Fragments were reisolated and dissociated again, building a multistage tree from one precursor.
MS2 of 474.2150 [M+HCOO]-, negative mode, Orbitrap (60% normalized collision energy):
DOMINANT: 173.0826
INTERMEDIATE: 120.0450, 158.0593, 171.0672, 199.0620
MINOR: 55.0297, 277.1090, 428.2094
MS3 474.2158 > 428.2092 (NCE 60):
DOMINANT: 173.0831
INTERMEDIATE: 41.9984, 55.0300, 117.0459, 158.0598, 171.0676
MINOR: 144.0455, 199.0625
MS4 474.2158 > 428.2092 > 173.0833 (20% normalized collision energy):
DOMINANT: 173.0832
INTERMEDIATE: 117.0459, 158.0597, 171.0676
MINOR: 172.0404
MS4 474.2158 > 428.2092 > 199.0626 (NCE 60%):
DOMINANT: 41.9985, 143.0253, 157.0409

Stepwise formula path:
C26H28N5O4- -(CH2O2)-> C25H26N5O2- -(C16H17NO2)-> C9H9N4-
C26H28N5O4- -(CH2O2)-> C25H26N5O2- -(C15H19NO)-> C10H7N4O-
Q: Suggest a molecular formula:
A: C25H27N5O2
Q: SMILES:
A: Cn1cnnc1-c1cccc(NC(=O)C2CC3CCCCC3N2C(=O)c2ccccc2)c1
